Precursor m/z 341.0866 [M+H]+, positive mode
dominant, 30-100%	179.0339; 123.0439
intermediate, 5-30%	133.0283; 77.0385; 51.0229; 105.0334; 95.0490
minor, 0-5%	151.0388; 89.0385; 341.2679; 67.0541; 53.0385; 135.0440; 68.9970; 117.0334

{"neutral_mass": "340.0794", "formula": "C15H16O9", "fragments": "179.0339 C9H7O4+, 151.0388 C8H7O3+, 133.0283 C8H5O2+, 77.0385 C6H5+, 51.0229 C4H3+", "neutral_losses": "C6H10O5 (an anhydrohexose) to 179.0339", "diagnostic_ions": "77.0385 = phenyl", "rdbe": "8", "class": "Phenylpropanoids and polyketides > Coumarins and derivatives", "np_class": "Shikimates and Phenylpropanoids; Coumarins", "smiles": "O=c1ccc2cc(O)c(OC3OC(CO)C(O)C(O)C3O)cc2o1", "name": "Cichoriin", "reported_from": "Taraxacum officinale, Cichorium intybus, Fraxinus ornus, Fraxinus insularis and 1 more", "instrument": "Orbitrap ID-X, MSn scans merged into one pseudo-MS2", "collision_energy": "merged NCE 20/30/40/45/60"}
